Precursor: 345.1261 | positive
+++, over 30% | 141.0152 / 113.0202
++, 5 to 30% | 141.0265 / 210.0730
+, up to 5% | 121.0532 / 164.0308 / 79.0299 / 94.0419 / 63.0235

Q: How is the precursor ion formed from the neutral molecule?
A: [M+H]+
Q: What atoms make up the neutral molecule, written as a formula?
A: C16H14F2N6O
Q: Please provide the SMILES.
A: O=C(c1ccc(F)c(F)c1)N1CCN(c2ccc3nncn3n2)CC1
Q: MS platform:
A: Bruker timsTOF Pro 2
Q: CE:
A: 60 eV
Q: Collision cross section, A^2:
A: 180.3
